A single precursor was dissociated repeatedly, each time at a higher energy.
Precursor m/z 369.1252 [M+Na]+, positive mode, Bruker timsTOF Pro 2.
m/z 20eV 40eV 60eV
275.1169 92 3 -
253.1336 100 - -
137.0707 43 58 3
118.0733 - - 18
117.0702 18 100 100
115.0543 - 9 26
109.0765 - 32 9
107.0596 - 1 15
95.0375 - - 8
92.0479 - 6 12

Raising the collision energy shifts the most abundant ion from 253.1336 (C16H17N2O+) to 117.0702 (C9H9+).
Fragment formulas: 253.1336 C16H17N2O+, 137.0707 C7H9N2O+, 117.0702 C9H9+, 115.0543 C9H7+, 109.0765 C6H9N2+, 107.0596 C6H7N2+
Which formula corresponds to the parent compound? C18H22N2O3S
Report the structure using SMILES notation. CCS(=O)(=O)Nc1ccc(NC2CCc3ccccc32)cc1OC
